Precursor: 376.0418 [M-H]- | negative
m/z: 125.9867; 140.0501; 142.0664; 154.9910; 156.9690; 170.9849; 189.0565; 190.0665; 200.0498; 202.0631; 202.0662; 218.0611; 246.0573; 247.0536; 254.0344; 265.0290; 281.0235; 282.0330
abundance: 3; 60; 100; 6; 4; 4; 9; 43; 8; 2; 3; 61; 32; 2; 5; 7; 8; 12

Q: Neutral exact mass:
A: 377.0489
Q: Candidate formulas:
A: C9H18ClFN5O4PS (+0.3 ppm), C18H16ClNO4S (+0.6 ppm), C16H12F5NO2S (-4.8 ppm), C14H16ClNO9 (-6.1 ppm), C10H21Cl2N5O2S2 (-6.1 ppm); 156 CHNOPSFCl formulas within 10 ppm
Q: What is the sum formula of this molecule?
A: C18H16ClNO4S
Q: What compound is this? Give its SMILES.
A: c1(Cl)cc(OC)c(S(=O)(=O)Nc2cccc3ccccc23)cc1OC
Q: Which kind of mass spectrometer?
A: Bruker timsTOF Pro 2
Q: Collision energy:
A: 60 eV
Q: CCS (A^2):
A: 182.2
